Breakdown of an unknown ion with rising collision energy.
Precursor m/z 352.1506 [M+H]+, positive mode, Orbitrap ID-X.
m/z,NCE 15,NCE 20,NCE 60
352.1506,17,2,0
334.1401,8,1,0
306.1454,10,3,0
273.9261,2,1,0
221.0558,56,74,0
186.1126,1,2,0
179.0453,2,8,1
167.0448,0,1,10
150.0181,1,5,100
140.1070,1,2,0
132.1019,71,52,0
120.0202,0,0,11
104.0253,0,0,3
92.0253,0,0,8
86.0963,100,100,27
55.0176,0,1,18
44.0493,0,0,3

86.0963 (C5H12N+) rules the low-energy spectrum, and 150.0181 (C7H4NO3+) rules the high-energy one.
1. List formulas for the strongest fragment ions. 221.0558 C10H9N2O4+; 167.0448 C7H7N2O3+; 150.0181 C7H4NO3+; 132.1019 C6H14NO2+; 86.0963 C5H12N+; 55.0176 C3H3O+
2. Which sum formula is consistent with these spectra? C16H21N3O6
3. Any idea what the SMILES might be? CC(C)CC(NC(=O)CCNC(=O)c1ccc([N+](=O)[O-])cc1)C(=O)O
